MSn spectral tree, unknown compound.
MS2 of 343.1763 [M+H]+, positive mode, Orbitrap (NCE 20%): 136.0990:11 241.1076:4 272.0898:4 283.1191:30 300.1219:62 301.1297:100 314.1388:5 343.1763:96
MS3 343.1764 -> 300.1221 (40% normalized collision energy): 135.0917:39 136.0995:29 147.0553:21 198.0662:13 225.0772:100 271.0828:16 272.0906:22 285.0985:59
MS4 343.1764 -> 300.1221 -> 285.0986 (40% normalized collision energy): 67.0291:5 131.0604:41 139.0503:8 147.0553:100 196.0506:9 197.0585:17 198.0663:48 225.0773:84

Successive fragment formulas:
C18H23N4O3+ -(C3H7)-> C15H16N4O3+ -(CH3)-> C14H13N4O3+
{"formula": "C18H22N4O3", "smiles": "CCN(c1ccc(NC(=O)c2cnc(C(=O)OC)cn2)cc1)C(C)C"}
